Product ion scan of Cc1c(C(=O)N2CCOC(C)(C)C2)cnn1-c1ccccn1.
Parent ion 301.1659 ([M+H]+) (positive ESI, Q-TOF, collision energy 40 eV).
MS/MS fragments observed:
m/z	相対強度
78.0350	83
131.0621	30
145.0404	121
160.0880	22
186.0670	999
214.1348	29
